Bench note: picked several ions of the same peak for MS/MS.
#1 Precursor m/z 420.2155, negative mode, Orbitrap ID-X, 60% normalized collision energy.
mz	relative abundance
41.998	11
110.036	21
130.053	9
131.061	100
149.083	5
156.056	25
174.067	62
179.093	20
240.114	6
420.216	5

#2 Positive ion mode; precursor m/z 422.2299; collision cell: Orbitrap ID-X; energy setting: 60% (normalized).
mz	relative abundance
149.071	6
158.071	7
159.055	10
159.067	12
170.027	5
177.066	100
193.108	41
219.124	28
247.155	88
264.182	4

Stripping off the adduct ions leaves 421.2228 from 420.2155 as [M-H]-; 421.2226 from 422.2299 as [M+H]+.
Write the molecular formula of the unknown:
C22H27N7O2
Note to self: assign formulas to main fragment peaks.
from the [M+H]+ precursor, 247.155 C13H19N4O+, 219.124 C11H15N4O+, 193.108 C9H13N4O+, 159.067 C8H7N4+, 159.055 C9H7N2O+
Suggested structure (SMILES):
Cc1nc2c(C(=O)NC3CCCN(c4cc(N5CCOCC5)ncn4)C3)cccc2[nH]1
